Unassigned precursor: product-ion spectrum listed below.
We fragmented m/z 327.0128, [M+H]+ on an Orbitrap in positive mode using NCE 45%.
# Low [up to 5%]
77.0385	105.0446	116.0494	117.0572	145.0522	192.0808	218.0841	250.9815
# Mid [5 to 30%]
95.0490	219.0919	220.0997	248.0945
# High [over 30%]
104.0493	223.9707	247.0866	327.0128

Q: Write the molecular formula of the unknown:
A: C16H11BrN2O
Q: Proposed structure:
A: c1(-c2cc(Br)c(=O)n(-c3ccccc3)c2)ccccn1
